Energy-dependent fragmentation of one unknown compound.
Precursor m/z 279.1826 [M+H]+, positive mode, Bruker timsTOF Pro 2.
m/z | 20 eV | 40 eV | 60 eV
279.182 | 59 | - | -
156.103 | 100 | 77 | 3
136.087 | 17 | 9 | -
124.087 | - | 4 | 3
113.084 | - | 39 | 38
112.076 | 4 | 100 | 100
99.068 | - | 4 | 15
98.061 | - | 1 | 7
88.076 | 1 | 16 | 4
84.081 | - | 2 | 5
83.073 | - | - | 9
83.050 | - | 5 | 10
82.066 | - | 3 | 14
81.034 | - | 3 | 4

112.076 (C6H10NO+) becomes the base peak at high energy, while 156.103 (C8H14NO2+) holds that role at low energy.
FRAGMENTS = 156.103 C8H14NO2+, 136.087 C7H10N3+, 112.076 C6H10NO+, 88.076 C4H10NO+, 82.066 C5H8N+
FORMULA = C14H22N4O2
SMILES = Cn1c(CN2CCOCC23CCOC3)nnc1C1CC1
